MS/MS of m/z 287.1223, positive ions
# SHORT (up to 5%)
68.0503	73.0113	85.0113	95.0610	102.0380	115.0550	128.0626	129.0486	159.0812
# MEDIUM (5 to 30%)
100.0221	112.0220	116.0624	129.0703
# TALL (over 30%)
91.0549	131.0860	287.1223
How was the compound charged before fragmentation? [M+H]+
What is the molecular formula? C16H18N2OS
Deduce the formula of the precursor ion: C16H19N2OS+
Interpreted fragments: 131.0860 C10H11+, 112.0220 C5H6NS+, 91.0549 C7H7+
What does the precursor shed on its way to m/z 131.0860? C6H8N2OS
Which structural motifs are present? amide; benzene ring; thiazole
Assigned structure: Cc1ncsc1CNC(=O)C1CCc2ccccc2C1
State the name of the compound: N-[(4-methyl-1,3-thiazol-5-yl)methyl]-1,2,3,4-tetrahydronaphthalene-2-carboxamide
Instrument: Bruker timsTOF Pro 2
Collision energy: 20/40/60 eV combined
CCS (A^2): 165.9
